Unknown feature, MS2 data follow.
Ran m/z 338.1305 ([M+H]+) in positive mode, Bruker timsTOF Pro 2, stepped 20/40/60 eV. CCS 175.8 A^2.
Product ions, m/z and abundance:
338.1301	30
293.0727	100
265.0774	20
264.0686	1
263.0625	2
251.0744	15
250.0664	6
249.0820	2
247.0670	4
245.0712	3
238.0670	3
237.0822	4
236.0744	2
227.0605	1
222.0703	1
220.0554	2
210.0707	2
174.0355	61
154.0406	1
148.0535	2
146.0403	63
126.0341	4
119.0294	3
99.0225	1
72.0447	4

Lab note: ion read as [M+H]+, so M = 338.1305 - 1.0073 = 337.1232 Da.
At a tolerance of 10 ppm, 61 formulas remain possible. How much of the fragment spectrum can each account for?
C10H18F2N7O2P +1.4 ppm, 73%
C19H16FN3O2 +1.7 ppm, 96%
C9H14F3N9O2 +2.9 ppm, 74%
C19H16FN3O2 (+1.7 ppm, RDBE 13) gives the best fit to the product ions.
Fragment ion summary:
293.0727 C17H10FN2O2+, loss of dimethylamine or ethylamine (C2H7N)
265.0774 C16H10FN2O+, loss of C3H7NO
250.0664 C16H9FNO+, loss of C3H8N2O
247.0670 C16H8FN2+, loss of C3H9NO2
174.0355 C10H5FNO+, loss of C9H12N2O
146.0403 C9H5FN+, loss of C10H12N2O2
126.0341 C9H4N+, loss of C10H13FN2O2
Substructures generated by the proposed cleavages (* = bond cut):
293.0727 *C(=O)c1cccc(NC(=O)c2cnc3ccc(F)cc3c2)c1
265.0774 *c1cccc(NC(=O)c2cnc3ccc(F)cc3c2)c1
174.0355 *C(=O)c1cnc2ccc(F)cc2c1
146.0403 *c1cnc2ccc(F)cc2c1
The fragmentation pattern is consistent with CN(C)C(=O)c1cccc(NC(=O)c2cnc3ccc(F)cc3c2)c1, formula C19H16FN3O2.
